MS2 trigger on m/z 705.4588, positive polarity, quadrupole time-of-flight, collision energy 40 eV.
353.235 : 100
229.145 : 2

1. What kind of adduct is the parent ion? [2M+H]+
2. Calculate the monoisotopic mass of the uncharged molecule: 352.2263
3. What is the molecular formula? C21H28N4O
4. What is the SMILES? C1(NC2CCOC3(CCC3)C2)CCc2nnc(Cc3ccccc3)n2C1
